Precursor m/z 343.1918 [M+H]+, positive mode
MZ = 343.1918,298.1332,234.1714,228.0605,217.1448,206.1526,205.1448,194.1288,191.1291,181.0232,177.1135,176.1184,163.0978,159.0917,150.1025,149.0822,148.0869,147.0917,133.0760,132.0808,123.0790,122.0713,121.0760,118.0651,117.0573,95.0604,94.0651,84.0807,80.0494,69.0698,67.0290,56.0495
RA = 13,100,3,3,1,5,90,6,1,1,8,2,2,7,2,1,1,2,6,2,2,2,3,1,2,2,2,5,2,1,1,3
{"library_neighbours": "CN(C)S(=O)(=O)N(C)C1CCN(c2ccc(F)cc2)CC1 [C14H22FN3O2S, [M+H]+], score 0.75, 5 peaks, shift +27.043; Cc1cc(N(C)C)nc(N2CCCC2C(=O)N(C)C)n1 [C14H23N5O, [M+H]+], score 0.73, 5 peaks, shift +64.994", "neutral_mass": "342.1838", "candidate_formulas": "C14H23F5N4 (+0.7 ppm), C18H27FO5 (+0.8 ppm), C14H32ClN2O3P (+1.8 ppm), C14H26N6O2S (+2.1 ppm), C15H28F2O6 (-2.5 ppm); 21 CHNOPSFCl formulas within 5 ppm", "formula": "C14H26N6O2S", "fragments": "298.1332 C12H20N5O2S+, 234.1714 C12H20N5+, 206.1526 C11H18N4+, 205.1448 C11H17N4+, 177.1135 C9H13N4+, 159.0917 C10H11N2+, 133.0760 C8H9N2+, 84.0807 C5H10N+", "neutral_losses": "C2H7N (dimethylamine or ethylamine) to 298.1332", "smiles": "Cc1cc(N2CCCCC2)nc(NCCNS(=O)(=O)N(C)C)n1", "instrument": "Orbitrap ID-X, MSn scans merged into one pseudo-MS2", "collision_energy": "merged NCE 20/30/40/60"}
